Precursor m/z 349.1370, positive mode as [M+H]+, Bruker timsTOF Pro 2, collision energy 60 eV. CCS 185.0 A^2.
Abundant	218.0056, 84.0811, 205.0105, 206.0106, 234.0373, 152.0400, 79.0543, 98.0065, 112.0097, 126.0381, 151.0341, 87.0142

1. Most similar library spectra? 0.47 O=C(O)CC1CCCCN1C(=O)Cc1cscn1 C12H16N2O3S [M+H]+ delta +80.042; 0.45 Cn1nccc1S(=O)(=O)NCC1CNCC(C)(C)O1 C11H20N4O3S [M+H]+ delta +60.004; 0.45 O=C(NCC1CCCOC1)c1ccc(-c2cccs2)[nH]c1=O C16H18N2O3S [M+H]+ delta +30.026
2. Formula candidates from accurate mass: C10H25N2O9P (-0.1 ppm), C21H20N2OS (+0.3 ppm), C13H24N4O3S2 (+2.1 ppm), C9H22ClFN6O5 (-7.8 ppm); 85 CHNOPSFCl formulas within 10 ppm
3. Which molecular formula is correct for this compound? C13H24N4O3S2
4. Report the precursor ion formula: C13H25N4O3S2+
5. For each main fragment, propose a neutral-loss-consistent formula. 218.0056 C6H8N3O2S2+; 205.0105 C6H9N2O2S2+; 84.0811 C5H10N+
6. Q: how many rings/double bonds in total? 4
7. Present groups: methoxy; tertiary amine; sulfonamide; piperazine; thiazole
8. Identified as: 2-[4-(2-methoxyethyl)-3,5-dimethylpiperazin-1-yl]-4-methyl-1,3-thiazole-5-sulfonamide
9. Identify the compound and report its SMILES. COCCN1C(C)CN(c2nc(C)c(S(N)(=O)=O)s2)CC1C
